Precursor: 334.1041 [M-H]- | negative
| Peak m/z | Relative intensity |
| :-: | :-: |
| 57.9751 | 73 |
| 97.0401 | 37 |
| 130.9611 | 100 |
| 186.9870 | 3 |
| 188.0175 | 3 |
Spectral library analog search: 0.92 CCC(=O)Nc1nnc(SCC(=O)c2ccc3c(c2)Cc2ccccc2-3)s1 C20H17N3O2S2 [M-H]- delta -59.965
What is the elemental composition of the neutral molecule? C16H21N3OS2
What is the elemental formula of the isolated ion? C16H20N3OS2-
Which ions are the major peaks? 186.9870 C5H5N3OS2-, 130.9611 C2HN3S2-
Degrees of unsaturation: 8
Structural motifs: amide, thioether, benzene ring
Which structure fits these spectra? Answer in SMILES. CCC(=O)Nc1nnc(SCc2ccc(C(C)(C)C)cc2)s1
Instrument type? Orbitrap ID-X
Which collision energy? 60% (normalized)
